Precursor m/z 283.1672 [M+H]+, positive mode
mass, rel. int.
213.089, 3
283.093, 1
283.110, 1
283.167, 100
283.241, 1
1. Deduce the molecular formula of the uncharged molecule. C15H18N6
2. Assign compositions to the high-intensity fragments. 213.089 C10H9N6+
3. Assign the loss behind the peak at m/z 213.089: C5H10
4. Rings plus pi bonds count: 10
5. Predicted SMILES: CCC(CC)Nc1ccc2nnc(-c3ccccn3)n2n1
6. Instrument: Orbitrap ID-X
7. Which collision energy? 20% (normalized)
